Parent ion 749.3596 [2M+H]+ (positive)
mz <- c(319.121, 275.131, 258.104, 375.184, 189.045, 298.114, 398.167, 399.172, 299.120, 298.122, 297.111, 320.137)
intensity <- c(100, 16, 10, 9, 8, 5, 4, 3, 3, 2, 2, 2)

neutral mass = 374.1754
formula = C19H23FN4O3
groups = amide; carbamate; benzene ring; pyrazole; aryl fluoride
smiles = O=C(NCC1CN(C(=O)OC(C)(C)C)C1)c1ccn(-c2ccccc2F)n1
instrument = Bruker timsTOF Pro 2
collision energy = stepped 20/40/60 eV
ccs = 269.5
